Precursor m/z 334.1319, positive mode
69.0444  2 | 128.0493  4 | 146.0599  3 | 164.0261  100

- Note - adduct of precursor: [M+H]+
- Which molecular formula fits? C17H20ClN3O2
- What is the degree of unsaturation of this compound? 9
- Which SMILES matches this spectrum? NC(=O)C1(NC(=O)Cn2ccc3ccc(Cl)cc32)CCCCC1
- Instrument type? Orbitrap ID-X
- Which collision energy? NCE 60
